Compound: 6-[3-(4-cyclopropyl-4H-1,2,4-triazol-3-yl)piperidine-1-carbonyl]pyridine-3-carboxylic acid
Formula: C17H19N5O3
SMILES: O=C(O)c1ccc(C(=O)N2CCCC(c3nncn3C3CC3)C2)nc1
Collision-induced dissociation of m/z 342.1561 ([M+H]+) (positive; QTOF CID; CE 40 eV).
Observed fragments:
122.024:100 124.088:10 134.072:12 135.079:10 136.087:18 150.020:36 150.092:9 162.103:10 164.119:37 176.119:63 191.130:17 342.158:33
